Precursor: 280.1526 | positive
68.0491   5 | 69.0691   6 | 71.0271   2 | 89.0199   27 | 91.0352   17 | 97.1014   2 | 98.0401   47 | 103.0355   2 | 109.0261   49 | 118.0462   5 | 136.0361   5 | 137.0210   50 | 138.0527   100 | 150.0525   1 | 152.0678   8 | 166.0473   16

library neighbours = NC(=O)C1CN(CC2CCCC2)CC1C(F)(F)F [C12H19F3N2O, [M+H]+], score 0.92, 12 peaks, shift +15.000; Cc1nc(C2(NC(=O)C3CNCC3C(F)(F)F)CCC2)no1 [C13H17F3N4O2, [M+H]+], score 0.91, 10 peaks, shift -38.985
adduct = [M+H]+
formula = C13H20F3NO2
groups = carboxylic acid; tertiary amine; pyrrolidine; trifluoromethyl
smiles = O=C(O)C1CN(CC2CCCCC2)CC1C(F)(F)F
instrument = Bruker timsTOF Pro 2
collision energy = 60 eV
ccs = 159.8
